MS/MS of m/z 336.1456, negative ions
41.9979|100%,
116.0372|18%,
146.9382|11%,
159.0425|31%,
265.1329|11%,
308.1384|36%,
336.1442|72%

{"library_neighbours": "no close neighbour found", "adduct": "[M-H]-", "formula": "C18H19N5O2", "precursor_ion": "C18H18N5O2-", "fragments": "41.9979 CNO-", "smiles": "CC(C)(C)c1ccc(Oc2nnnn2-c2ccc(C(N)=O)cc2)cc1", "instrument": "Orbitrap ID-X", "collision_energy": "NCE 20%"}
